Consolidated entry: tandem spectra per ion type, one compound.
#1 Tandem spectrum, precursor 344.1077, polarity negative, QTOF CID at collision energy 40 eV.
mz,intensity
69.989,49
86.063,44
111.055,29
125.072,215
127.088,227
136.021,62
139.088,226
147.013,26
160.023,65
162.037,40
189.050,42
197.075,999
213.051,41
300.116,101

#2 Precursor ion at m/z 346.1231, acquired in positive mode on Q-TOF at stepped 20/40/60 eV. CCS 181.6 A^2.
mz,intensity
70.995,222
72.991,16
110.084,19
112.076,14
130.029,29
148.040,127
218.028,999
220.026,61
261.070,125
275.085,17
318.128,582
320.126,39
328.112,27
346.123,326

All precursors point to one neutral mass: 345.1150 from 344.1077 as [M-H]-; 345.1158 from 346.1231 as [M+H]+.
Formula	C17H19N3O3S
Fragments	from the [M+H]+ precursor, 318.128 C16H20N3O2S+; 261.070 C13H13N2O2S+; 218.028 C11H8NO2S+
Smiles	CC1(C)C(=O)NCCN1Cc1csc(-c2cccc(C(=O)O)c2)n1
